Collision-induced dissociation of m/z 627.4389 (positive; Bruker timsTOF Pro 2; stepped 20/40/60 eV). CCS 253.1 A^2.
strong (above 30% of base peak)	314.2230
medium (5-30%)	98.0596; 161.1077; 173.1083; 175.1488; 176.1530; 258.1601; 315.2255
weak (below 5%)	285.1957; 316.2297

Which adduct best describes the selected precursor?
[2M+H]+
Which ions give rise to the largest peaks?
314.2230 C19H28N3O+, 258.1601 C15H20N3O+, 175.1488 C13H19+, 173.1083 C11H13N2+, 161.1077 C10H13N2+
Assigned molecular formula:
C19H27N3O
Anyone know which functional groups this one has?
secondary amine, benzene ring, pyrrolidine
Translate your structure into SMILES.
Cc1cc(C(C)(C)C)cc(C)c1Cc1noc(C2CCNC2)n1
Compound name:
3-[(4-tert-butyl-2,6-dimethylphenyl)methyl]-5-[(3S)-pyrrolidin-3-yl]-1,2,4-oxadiazole
